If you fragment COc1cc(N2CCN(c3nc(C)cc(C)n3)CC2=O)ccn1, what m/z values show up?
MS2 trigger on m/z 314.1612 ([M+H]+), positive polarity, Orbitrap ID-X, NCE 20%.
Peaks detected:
286.166/1000 C15H20N5O+
314.161/551 C16H20N5O2+
163.086/424 C9H11N2O+
124.086/267 C6H10N3+
